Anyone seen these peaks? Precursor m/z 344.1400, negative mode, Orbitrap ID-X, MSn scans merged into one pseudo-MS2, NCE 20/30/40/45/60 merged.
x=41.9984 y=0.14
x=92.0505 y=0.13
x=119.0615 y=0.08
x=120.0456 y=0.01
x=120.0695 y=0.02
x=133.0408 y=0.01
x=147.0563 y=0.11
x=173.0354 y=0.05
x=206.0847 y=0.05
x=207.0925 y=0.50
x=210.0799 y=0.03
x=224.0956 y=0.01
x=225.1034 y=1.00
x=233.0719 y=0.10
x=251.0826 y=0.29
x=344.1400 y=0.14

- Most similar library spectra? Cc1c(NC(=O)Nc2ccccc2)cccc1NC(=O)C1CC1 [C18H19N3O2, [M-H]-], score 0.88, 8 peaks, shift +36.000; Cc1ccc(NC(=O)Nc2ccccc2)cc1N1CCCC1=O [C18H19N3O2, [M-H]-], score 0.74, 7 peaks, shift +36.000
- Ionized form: [M-H]-
- State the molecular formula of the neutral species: C21H19N3O2
- Ion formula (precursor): C21H18N3O2-
- What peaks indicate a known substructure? 41.9984 = cyanate
- Assigned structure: c1(NC(=O)Nc2ccccc2)ccc(NC(=O)c2ccccc2)c(C)c1
